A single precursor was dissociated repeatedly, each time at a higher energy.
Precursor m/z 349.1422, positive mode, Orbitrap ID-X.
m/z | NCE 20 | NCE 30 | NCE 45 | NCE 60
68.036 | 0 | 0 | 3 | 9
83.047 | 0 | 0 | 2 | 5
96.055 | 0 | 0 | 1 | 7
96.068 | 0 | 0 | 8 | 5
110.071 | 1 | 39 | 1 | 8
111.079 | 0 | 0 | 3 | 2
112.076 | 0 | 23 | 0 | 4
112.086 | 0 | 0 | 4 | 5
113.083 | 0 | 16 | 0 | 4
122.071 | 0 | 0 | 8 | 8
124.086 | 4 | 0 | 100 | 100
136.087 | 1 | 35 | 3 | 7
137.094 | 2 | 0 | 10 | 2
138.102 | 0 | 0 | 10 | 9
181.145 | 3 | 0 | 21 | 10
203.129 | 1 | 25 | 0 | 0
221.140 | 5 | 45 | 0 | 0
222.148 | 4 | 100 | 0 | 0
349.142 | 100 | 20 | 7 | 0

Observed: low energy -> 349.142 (C17H22ClN4O2+) base peak; high energy -> 124.086 (C6H10N3+) base peak.
{"adduct": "[M+H]+", "fragments": "221.140 C11H17N4O+, 203.129 C11H15N4+, 181.145 C9H17N4+, 136.087 C7H10N3+, 124.086 C6H10N3+, 113.083 C6H11NO+, 112.076 C6H10NO+, 110.071 C5H8N3+", "formula": "C17H21ClN4O2", "smiles": "c1cc(OCC(=O)N2CCN(c3nccn3CC)CC2)ccc1Cl"}
